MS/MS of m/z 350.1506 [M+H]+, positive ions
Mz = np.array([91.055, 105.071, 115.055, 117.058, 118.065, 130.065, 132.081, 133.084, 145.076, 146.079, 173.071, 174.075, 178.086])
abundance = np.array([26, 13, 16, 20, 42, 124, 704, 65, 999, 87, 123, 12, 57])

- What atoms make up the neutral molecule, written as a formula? C20H19N3O3
- What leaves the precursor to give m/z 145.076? C11H11NO3
- Any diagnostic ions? 91.055 = benzyl/tropylium
- functional_groups: carboxylic acid, amide, benzene ring, pyrazole
- Annotation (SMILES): Cn1nc(CC(=O)N2Cc3ccccc3CC2C(=O)O)c2ccccc21
- Instrument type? Bruker timsTOF Pro 2
- Which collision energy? 40 eV
- CCS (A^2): 180.1
